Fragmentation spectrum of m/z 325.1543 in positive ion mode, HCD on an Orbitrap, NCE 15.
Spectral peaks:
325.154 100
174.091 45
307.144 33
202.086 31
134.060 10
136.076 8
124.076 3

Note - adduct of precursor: [M+H]+
Monoisotopic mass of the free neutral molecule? 324.1474
Which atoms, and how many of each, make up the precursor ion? C19H21N2O3+
Label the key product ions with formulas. 307.144 C19H19N2O2+, 202.086 C12H12NO2+, 174.091 C11H12NO+
Looking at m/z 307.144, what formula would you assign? C19H19N2O2+
Neutral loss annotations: H2O (water) to 307.144
Formula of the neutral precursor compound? C19H20N2O3
double_bond_equivalents: 11
Key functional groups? ketone, methoxy, aniline nitrogen, benzene ring
Molecular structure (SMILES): C1=CC(=O)C(Nc2ccccc2OC)C1Nc1ccccc1OC
